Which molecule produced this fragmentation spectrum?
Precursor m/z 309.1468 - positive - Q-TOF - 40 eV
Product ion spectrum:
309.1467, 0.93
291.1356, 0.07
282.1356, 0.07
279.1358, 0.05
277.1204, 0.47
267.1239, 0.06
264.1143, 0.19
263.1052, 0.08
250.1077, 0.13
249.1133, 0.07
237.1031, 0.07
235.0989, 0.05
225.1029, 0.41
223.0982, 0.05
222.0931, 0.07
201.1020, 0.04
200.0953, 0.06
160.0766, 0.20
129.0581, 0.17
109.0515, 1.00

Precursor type [M+H]+; M(neutral) = 309.1468 - 1.0073 = 308.1395 Da.
Of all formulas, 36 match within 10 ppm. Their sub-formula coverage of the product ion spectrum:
C13H17FN6O2 -0.6 ppm, 91%
C14H21N4O2P -2.2 ppm, 77%
C16H16N6O +3.1 ppm, 100%
With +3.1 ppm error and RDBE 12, C16H16N6O fits the fragments better than the alternatives.
Interpreting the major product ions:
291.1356 C16H15N6+, loss of water (H2O)
277.1204 C15H13N6+, loss of CH4O
263.1052 C14H11N6+, loss of C2H6O
160.0766 C10H10NO+, loss of C6H7N5
129.0581 C9H7N+, loss of C7H10N5O
Interpreted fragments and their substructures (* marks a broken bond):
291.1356 *CCn1ccc2cc(Nc3cc(C)nc4ncnn34)ccc21
277.1204 *Cn1ccc2cc(Nc3cc(C)nc4ncnn34)ccc21
263.1052 *n1ccc2cc(Nc3cc(C)nc4ncnn34)ccc21
160.0766 *c1ccc2c(ccn2CCO)c1
Spectrum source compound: Cc1cc(Nc2ccc3c(ccn3CCO)c2)n2ncnc2n1, C16H16N6O.
